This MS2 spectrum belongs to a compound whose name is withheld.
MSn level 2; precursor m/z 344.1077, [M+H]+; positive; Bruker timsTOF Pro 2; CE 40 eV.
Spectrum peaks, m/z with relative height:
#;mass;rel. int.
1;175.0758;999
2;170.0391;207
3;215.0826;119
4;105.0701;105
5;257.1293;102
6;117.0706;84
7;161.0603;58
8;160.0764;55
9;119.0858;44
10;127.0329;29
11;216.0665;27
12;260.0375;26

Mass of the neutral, [M+H]+ basis: 344.1077 - 1.0073 = 343.1004 Da
At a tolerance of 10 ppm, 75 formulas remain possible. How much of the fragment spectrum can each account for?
C14H18FN3O4S +0.6 ppm, 89%
C10H23ClN5O2PS +1.6 ppm, 95%
C9H19ClFN7O2S +3.1 ppm, 94%
C17H17N3O3S +4.0 ppm, 95%
C10H17F3N5O3P -4.9 ppm, 86%
Tie-break: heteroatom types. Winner C17H17N3O3S (+4.0 ppm, RDBE 11); runner-up C10H23ClN5O2PS needs more element kinds.
Assigned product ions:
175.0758 C11H11O2+, loss of C6H7N3OS
170.0391 C6H8N3OS+, loss of C11H10O2
161.0603 C10H9O2+, loss of C7H9N3OS
160.0764 C10H10NO+, loss of C7H8N2O2S
117.0706 C9H9+, loss of C8H9N3O3S
Interpreted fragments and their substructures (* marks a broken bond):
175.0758 *c1cc(=O)c2cc(C)cc(C)c2o1
170.0391 *C(=O)Nc1nnc(CCC)s1
Confirmed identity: 6,8-dimethyl-4-oxo-N-(5-propyl-1,3,4-thiadiazol-2-yl)-4H-chromene-2-carboxamide, C17H17N3O3S, O=C(Nc1nnc(CCC)s1)c1cc(=O)c2cc(C)cc(C)c2o1
